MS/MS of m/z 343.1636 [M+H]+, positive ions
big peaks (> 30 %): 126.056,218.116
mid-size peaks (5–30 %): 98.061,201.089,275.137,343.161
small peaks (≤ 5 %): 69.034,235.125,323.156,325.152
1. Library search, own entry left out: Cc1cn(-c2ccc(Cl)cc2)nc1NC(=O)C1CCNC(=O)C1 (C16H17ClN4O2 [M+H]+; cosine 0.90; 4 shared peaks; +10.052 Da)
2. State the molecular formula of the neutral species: C17H21F3N2O2
3. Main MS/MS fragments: 218.116 C11H15F3N+, 126.056 C6H8NO2+, 98.061 C5H8NO+
4. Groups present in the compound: amide, benzene ring, trifluoromethyl
5. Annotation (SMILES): CC(C)(CNC(=O)CNC(=O)C1CC1)c1cccc(C(F)(F)F)c1
6. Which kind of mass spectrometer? Bruker timsTOF Pro 2
7. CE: 20 eV
8. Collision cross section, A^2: 174.7
